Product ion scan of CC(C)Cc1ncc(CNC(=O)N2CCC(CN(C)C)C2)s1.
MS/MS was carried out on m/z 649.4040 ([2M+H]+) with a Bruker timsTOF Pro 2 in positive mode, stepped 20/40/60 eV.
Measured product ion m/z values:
'325.2057','100' [C16H29N4OS+]
'154.0692','15' [C8H12NS+]
'155.1180','10' [C8H15N2O+]
'172.1439','10' [C8H18N3O+]
'184.1453','5' [C9H18N3O+]
'112.0210','2' [C5H6NS+]
